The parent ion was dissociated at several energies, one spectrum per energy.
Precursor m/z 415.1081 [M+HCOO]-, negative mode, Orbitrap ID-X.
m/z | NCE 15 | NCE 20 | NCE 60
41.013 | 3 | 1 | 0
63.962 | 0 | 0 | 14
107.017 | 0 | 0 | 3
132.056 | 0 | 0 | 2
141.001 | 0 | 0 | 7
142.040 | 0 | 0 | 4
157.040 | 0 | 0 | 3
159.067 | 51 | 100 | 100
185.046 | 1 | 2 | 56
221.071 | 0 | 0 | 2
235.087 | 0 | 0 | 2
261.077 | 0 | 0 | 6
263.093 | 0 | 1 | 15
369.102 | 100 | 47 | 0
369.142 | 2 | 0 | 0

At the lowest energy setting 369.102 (C18H17N4O3S-) is the base peak; at the highest, 159.067 (C8H7N4-) is.
Q: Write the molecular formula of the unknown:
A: C18H18N4O3S
Q: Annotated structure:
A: CC(C)S(=O)(=O)c1ccccc1C(=O)Nc1cccc(-c2ncn[nH]2)c1
